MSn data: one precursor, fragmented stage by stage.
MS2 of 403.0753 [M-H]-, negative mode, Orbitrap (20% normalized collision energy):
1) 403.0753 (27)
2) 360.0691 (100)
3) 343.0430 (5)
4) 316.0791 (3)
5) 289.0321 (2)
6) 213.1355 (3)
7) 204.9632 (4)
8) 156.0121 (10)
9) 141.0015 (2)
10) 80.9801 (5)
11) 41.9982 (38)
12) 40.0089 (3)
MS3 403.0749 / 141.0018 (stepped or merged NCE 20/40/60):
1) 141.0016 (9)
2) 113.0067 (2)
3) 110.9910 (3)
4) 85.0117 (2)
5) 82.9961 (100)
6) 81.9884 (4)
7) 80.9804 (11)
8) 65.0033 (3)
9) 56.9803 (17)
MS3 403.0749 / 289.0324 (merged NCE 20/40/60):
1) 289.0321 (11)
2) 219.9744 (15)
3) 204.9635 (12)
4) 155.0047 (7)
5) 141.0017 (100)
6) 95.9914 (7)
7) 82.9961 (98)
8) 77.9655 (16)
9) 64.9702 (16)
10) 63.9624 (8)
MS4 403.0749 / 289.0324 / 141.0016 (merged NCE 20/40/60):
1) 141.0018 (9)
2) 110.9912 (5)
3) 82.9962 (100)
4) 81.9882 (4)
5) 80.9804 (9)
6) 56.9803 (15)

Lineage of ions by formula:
C14H19N4O6S2-, minus C8H14N4O4S gives C6H5O2S-
C14H19N4O6S2-, minus C4H6N2O2 gives C10H13N2O4S2-, minus C4H8N2O2S gives C6H5O2S-
formula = C14H20N4O6S2
smiles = COC(=O)c1csc(S(=O)(=O)N2CCN(C(C)C(=O)NC(N)=O)CC2)c1
